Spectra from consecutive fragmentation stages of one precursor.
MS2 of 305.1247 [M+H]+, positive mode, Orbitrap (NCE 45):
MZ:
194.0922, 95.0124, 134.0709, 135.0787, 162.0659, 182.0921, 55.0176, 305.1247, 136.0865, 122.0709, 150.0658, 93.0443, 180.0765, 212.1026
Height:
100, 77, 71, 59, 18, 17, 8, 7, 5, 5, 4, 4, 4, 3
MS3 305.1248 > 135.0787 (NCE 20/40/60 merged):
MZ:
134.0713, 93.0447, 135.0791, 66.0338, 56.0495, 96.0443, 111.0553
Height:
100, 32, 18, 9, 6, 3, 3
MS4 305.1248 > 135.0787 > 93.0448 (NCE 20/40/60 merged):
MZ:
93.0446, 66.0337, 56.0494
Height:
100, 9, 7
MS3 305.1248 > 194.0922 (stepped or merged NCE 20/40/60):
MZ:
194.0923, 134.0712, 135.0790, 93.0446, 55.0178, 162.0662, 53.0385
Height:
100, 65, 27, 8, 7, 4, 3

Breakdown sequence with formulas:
C14H17N4O4+ -(C7H8NO4)-> C7H9N3+ -(C2H4N)-> C5H5N2+
C14H17N4O4+ -(C5H5NO2)-> C9H12N3O2+
Q: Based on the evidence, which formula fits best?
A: C14H16N4O4
Q: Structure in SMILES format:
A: COC(=O)C1CCc2nnc(CNC(=O)c3ccco3)n2C1
